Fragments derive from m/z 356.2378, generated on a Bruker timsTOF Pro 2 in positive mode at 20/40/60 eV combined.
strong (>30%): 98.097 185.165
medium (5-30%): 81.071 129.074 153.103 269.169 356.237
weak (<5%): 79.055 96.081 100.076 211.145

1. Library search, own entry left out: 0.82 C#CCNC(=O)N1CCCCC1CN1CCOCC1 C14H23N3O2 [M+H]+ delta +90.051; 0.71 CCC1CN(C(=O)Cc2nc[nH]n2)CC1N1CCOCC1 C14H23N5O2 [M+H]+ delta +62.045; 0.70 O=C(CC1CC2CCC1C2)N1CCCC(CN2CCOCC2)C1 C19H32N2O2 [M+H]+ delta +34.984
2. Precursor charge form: [M+H]+
3. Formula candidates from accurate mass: C11H33N9S2 (+1.4 ppm), C23H30FNO (-1.7 ppm), C18H33N3O2S (+3.3 ppm), C15H31F2N3O4 (+6.4 ppm), C23H33NS (-8.0 ppm); 24 CHNOPSFCl formulas within 10 ppm
4. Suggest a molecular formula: C18H33N3O2S
5. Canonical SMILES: CSCC1(CCNC(=O)N2CCCCC2CN2CCOCC2)CC1
6. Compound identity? N-(2-{1-[(methylsulfanyl)methyl]cyclopropyl}ethyl)-2-[(morpholin-4-yl)methyl]piperidine-1-carboxamide
